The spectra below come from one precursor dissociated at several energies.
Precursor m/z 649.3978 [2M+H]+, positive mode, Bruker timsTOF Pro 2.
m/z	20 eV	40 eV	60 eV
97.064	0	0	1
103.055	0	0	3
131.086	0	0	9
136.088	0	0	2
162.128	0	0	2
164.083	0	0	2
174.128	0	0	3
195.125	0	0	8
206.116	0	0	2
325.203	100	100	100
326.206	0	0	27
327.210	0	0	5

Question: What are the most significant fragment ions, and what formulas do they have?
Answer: 325.203 C19H25N4O+
Question: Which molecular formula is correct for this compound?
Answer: C19H24N4O
Question: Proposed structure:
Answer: Cc1nnc2n1CC(C(=O)N(C)CC1(c3ccccc3)CC1)CC2
